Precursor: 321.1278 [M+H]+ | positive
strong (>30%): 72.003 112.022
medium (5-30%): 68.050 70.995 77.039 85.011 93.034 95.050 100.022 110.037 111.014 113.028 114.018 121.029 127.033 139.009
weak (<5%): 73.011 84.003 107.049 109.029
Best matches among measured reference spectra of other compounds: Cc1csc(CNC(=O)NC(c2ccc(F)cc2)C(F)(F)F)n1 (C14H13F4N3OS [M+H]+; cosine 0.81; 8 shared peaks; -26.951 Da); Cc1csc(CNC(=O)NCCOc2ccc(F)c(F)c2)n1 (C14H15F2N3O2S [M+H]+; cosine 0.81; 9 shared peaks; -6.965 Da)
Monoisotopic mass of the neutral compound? 320.1195
Possible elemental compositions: C11H15F3N6O2 (-1.0 ppm), C16H20N2O3S (+3.3 ppm), C15H19F3O4 (-9.4 ppm); 56 CHNOPSFCl formulas within 10 ppm
Composition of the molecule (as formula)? C16H20N2O3S
For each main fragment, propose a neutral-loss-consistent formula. 127.033 C5H7N2S+, 112.022 C5H6NS+, 77.039 C6H5+
Equivalents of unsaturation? 8
Structure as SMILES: CCCOc1ccccc1OCC(=O)NCc1nc(C)cs1
MS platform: Bruker timsTOF Pro 2
Energy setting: 60 eV
CCS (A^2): 174.9
